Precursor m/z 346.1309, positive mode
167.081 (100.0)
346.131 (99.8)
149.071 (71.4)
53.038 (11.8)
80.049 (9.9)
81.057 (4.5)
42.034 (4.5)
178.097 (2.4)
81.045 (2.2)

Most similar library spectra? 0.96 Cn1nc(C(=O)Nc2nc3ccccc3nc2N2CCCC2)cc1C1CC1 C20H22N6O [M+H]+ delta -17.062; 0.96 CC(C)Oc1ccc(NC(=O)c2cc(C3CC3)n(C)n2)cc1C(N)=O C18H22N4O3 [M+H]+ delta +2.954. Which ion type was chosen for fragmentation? [M+H]+. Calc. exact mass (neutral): 345.1244. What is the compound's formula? C18H20ClN3O2. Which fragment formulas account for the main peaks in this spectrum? 149.071 C8H9N2O+, 81.057 C5H7N+, 80.049 C5H6N+, 53.038 C4H5+, 42.034 C2H4N+. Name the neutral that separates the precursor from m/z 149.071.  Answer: C10H12ClNO. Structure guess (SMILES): Cn1nc(C(=O)N2CCC(Oc3ccccc3Cl)C2)cc1C1CC1. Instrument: Orbitrap ID-X, MSn scans merged into one pseudo-MS2. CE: merged NCE 15/20/30/40/60.
